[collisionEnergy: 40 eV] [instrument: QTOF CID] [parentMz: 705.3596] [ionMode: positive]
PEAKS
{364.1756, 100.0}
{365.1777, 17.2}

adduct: [2M+Na]+
neutral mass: 341.1852
formula: C18H23N5O2
fragments: 364.1756 C18H23N5NaO2+
rdbe: 10
